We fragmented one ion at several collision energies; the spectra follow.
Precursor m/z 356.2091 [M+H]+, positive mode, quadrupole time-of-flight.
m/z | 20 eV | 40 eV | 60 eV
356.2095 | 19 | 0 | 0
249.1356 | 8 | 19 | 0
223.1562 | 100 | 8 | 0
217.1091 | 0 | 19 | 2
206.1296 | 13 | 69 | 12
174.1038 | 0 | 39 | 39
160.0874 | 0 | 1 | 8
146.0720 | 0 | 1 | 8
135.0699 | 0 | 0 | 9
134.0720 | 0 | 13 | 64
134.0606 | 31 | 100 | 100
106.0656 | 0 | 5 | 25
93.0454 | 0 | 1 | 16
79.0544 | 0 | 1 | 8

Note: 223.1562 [C11H19N4O+] is the top peak at low CE, replaced by 134.0606 [C8H8NO+] once the energy is high.
1. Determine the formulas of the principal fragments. 249.1356 C12H17N4O2+; 223.1562 C11H19N4O+; 217.1091 C11H13N4O+; 206.1296 C11H16N3O+; 174.1038 C10H12N3+; 134.0720 C7H8N3+; 134.0606 C8H8NO+; 106.0656 C7H8N+
2. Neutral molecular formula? C19H25N5O2
3. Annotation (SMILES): c1(CC(=O)NCC2CC(OC)CN2c2cc(C)ncn2)ccncc1C
4. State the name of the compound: N-{[(2S,4S)-4-methoxy-1-(6-methylpyrimidin-4-yl)pyrrolidin-2-yl]methyl}-2-(3-methylpyridin-4-yl)acetamide
